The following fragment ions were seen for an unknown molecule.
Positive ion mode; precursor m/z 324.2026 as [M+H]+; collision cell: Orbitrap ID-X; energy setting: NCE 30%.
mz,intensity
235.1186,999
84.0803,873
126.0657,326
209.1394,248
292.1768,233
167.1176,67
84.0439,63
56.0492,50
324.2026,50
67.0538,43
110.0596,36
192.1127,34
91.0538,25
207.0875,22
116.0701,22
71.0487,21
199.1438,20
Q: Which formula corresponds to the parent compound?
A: C15H25N5O3
Q: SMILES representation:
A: COCCCNC(=O)N1CCC(Nc2nccnc2OC)CC1
Q: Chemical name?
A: N-(3-METHOXYPROPYL)-4-[(3-METHOXYPYRAZIN-2-YL)AMINO]PIPERIDINE-1-CARBOXAMIDE
